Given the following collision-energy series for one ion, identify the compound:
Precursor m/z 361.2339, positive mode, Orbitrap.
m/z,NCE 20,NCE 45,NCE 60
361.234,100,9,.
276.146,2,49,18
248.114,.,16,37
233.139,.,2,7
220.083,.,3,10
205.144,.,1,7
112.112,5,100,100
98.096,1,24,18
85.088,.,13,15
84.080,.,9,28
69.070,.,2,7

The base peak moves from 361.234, C18H29N6O2+, at the lowest energy to 112.112, C7H14N+, at the highest.
1. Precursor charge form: [M+H]+
2. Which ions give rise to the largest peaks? 276.146 C13H18N5O2+, 248.114 C11H14N5O2+, 220.083 C9H10N5O2+, 112.112 C7H14N+, 98.096 C6H12N+, 85.088 C5H11N+, 84.080 C5H10N+
3. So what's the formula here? C18H28N6O2
4. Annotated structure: Cn1c(=O)[nH]c(=O)c2c1nc(N1CCCCC1)n2CCN1CCCCC1
